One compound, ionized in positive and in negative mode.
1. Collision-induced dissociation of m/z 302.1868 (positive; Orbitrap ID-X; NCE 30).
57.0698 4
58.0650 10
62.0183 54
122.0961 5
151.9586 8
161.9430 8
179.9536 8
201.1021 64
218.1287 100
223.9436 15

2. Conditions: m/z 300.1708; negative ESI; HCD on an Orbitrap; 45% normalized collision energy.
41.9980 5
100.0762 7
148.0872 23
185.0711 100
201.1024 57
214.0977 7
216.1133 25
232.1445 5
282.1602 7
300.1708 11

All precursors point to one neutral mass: 301.1795 from 302.1868 as [M+H]+, 301.1781 from 300.1708 as [M-H]-.
Which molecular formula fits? C17H23N3O2. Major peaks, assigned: from the [M+H]+ precursor, 218.1287 C12H16N3O+, 201.1021 C12H13N2O+, 58.0650 C3H8N+, 57.0698 C4H9+. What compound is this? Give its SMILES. N(C(=O)C1CC1)c1cccc(C(C)=NNC(=O)CCCC)c1.
